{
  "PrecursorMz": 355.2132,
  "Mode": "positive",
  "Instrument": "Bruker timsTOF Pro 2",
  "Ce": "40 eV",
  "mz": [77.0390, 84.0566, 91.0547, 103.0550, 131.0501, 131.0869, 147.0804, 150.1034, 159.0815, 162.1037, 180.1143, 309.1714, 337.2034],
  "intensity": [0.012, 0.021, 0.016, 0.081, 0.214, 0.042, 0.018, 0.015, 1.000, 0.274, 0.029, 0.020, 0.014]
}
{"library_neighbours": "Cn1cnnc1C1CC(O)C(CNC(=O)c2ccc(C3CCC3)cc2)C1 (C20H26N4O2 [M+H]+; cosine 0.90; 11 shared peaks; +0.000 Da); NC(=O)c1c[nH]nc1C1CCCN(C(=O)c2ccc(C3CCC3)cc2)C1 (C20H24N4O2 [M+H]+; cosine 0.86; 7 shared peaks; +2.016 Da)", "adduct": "[M+H]+", "neutral_mass": "354.2056", "formula": "C20H26N4O2", "fragments": "162.1037 C9H12N3+, 159.0815 C11H11O+, 131.0501 C9H7O+", "rdbe": "10", "groups": "amide; alcohol; benzene ring", "name": "3-cyclobutyl-N-{[(1R,2R,4S)-2-hydroxy-4-(4-methyl-4H-1,2,4-triazol-3-yl)cyclopentyl]methyl}benzamide", "smiles": "Cn1cnnc1C1CC(O)C(CNC(=O)c2cccc(C3CCC3)c2)C1"}
